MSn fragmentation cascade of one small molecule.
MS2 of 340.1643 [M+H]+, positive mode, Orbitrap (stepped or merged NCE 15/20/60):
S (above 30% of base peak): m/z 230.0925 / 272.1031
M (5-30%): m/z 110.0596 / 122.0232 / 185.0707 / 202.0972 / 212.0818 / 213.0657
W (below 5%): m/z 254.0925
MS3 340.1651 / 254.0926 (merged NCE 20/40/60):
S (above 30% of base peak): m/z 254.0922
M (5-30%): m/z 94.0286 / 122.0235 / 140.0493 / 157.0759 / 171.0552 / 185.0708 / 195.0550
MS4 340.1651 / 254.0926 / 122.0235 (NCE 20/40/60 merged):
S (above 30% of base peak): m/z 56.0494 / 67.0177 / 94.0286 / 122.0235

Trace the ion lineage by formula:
C19H22N3O3+, minus C5H10O gives C14H12N3O2+, minus C8H8N2 gives C6H4NO2+
formula	C19H21N3O3
smiles	CC(=O)Nc1cccc(NC(=O)c2ccnc(OC3CCCC3)c2)c1
